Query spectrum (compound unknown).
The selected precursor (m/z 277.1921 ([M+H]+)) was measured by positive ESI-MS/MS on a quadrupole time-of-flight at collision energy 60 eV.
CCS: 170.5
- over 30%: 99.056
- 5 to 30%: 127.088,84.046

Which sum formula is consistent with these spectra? C16H24N2O2. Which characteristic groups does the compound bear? urea, benzene ring. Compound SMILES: c1cccc(OCCNC(=O)N2CCC2)c1C(C)(C)C. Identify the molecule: N-[2-(2-tert-butylphenoxy)ethyl]azetidine-1-carboxamide.
